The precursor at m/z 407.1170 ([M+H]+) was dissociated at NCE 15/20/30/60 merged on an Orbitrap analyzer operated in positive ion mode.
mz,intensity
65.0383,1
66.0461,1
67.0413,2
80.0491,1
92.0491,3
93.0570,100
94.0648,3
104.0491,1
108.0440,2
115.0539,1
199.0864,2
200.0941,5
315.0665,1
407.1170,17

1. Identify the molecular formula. C21H18N4O3S
2. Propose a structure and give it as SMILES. O=S(=O)(Nc1ccc(OCc2ccncc2)cc1)c1cnn(-c2ccccc2)c1
